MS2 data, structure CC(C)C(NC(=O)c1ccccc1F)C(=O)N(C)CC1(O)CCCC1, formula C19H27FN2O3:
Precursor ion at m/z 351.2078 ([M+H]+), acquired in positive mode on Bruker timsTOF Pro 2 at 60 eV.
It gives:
75.0229 4 = C6H3+
79.0540 3 = C6H7+
81.0700 9 = C6H9+
95.0291 14 = C6H4F+
112.1123 13 = C7H14N+
123.0246 100 = C7H4FO+
